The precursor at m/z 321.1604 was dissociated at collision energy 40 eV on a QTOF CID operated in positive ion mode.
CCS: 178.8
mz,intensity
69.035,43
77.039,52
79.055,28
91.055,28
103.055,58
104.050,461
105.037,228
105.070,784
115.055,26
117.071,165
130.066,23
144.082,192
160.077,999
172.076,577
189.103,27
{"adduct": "[M+H]+", "neutral_mass": "320.1525", "precursor_ion": "C20H21N2O2+", "fragments": "172.076 C11H10NO+; 160.077 C10H10NO+; 144.082 C10H10N+; 117.071 C9H9+; 105.070 C8H9+; 104.050 C7H6N+; 103.055 C8H7+; 77.039 C6H5+", "diagnostic_ions": "91.055 = benzyl/tropylium, 77.039 = phenyl", "formula": "C20H20N2O2", "rdbe": "12", "groups": "amide; benzene ring", "smiles": "Cc1ccccc1CC(=O)NCCc1coc(-c2ccccc2)n1"}
